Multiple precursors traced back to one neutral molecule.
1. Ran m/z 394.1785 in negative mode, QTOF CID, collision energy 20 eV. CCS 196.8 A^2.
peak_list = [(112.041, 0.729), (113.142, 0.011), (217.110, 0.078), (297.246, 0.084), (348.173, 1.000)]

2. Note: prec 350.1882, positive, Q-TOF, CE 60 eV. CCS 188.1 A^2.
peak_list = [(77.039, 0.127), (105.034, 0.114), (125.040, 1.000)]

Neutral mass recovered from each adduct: 349.1803 from 394.1785 as [M+HCOO]-, 349.1809 from 350.1882 as [M+H]+.
1. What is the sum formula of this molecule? C18H24FN3O3
2. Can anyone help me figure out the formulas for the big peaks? from the [M+H]+ precursor, 125.040 C7H6FO+
3. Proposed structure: CCOc1ccc(CN2CC(N3CC(C(=O)NC)CC3=O)C2)cc1F
